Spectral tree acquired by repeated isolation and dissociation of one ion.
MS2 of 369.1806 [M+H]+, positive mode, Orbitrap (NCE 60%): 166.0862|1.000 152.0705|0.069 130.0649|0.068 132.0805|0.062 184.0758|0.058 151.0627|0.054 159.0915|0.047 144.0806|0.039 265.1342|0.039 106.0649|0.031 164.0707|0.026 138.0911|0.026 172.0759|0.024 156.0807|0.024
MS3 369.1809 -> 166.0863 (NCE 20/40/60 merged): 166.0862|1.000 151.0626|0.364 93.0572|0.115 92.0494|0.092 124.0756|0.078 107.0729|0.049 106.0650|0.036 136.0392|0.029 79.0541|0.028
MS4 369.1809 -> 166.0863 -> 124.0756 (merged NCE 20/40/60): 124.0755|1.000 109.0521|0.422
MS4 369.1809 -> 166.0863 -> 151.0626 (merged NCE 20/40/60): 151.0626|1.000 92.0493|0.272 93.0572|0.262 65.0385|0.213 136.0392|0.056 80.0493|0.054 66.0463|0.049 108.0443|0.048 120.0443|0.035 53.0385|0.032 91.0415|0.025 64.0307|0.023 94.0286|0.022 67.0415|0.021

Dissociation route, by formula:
C21H25N2O4+ -(C12H13NO2)-> C9H12NO2+ -(C2H2O)-> C7H10NO+
C21H25N2O4+ -(C12H13NO2)-> C9H12NO2+ -(CH3)-> C8H9NO2+
{"formula": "C21H24N2O4", "class": "Alkaloids and derivatives / Macroline alkaloids", "smiles": "CC=C1CN2C3Cc4c([nH]c5ccccc45)C2(O)CC1C3(CO)C(=O)OC", "name": "19Z-16-epi-Voacarpine", "main_genus": "Gelsemium"}
